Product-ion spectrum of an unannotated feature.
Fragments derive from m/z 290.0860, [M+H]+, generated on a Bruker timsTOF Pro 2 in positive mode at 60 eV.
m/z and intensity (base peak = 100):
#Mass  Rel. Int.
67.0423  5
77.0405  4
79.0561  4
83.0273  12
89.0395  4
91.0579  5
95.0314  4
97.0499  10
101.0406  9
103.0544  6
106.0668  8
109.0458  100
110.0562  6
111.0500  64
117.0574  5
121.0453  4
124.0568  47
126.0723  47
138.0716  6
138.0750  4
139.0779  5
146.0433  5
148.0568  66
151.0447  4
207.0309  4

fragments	148.0568 C9H7FN+; 126.0723 C7H9FN+; 109.0458 C7H6F+
diagnostic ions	109.0458 = fluorobenzyl
formula	C12H16FNO4S
groups	amide; methoxy; benzene ring; aryl fluoride
smiles	O=C(CS(=O)(=O)CCOC)Nc1cc(F)ccc1C
